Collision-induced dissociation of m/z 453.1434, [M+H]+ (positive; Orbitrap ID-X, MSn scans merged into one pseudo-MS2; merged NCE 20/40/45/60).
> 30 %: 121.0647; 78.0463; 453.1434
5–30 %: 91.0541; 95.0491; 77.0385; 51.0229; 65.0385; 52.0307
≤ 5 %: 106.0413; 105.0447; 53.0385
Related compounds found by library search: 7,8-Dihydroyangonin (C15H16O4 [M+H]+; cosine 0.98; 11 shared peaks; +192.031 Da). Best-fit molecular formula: C22H21ClN6O3. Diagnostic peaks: 121.0647 = methoxybenzyl; 91.0541 = benzyl/tropylium; 77.0385 = phenyl. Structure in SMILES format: COc1ccc(Cn2nc3[nH]c(=O)n(C)c(=O)c3c2-c2ccnc(NC3CC3)c2Cl)cc1.
